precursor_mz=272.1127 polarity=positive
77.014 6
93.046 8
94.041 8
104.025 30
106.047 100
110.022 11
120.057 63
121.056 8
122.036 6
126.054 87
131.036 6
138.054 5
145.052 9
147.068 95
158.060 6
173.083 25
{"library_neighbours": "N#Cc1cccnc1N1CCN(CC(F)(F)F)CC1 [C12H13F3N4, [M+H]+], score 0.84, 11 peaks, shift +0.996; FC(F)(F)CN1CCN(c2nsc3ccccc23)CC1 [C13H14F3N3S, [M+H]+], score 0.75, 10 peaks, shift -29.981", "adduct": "[M+H]+", "formula": "C11H12F3N5", "precursor_ion": "C11H13F3N5+", "smiles": "N#Cc1cnc(N2CCN(CC(F)(F)F)CC2)cn1", "instrument": "Bruker timsTOF Pro 2", "collision_energy": "40 eV", "ccs": "162.2"}
